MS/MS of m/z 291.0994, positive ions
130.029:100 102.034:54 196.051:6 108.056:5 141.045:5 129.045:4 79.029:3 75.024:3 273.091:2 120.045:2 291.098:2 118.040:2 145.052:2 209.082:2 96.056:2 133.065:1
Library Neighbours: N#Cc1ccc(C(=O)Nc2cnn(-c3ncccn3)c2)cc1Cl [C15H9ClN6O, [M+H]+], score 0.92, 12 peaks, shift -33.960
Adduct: [M+H]+
Formula: C15H10N6O
Fragments: 196.051 C11H6N3O+; 130.029 C8H4NO+; 102.034 C7H4N+
Groups: amide; nitrile; benzene ring; pyrazole; pyrimidine
Smiles: N#Cc1ccc(C(=O)Nc2cnn(-c3ncccn3)c2)cc1
Instrument: Bruker timsTOF Pro 2
Collision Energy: 40 eV
Ccs: 171.6
